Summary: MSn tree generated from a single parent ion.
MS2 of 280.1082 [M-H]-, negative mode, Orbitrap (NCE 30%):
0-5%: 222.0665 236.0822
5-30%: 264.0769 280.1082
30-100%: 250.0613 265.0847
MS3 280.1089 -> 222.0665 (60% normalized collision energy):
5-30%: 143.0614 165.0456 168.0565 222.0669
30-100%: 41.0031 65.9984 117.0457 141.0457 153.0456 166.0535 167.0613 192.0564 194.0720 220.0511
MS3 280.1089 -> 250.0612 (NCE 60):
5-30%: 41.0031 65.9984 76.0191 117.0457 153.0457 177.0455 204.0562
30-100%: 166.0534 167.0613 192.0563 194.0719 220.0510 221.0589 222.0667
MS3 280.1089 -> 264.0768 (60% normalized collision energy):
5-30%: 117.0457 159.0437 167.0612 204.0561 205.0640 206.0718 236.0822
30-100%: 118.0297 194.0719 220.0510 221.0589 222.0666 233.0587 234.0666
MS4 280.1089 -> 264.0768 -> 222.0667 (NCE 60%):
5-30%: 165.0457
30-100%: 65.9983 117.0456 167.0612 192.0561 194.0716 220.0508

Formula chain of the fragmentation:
C16H14N3O2- -(C3H6O)-> C13H8N3O-
C16H14N3O2- -(C2H6)-> C14H8N3O2-
C16H14N3O2- -(CH4)-> C15H10N3O2- -(C2H2O)-> C13H8N3O-
1. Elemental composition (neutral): C16H15N3O2
2. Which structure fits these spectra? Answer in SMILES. COc1cc2ncnc(Nc3ccccc3)c2cc1OC
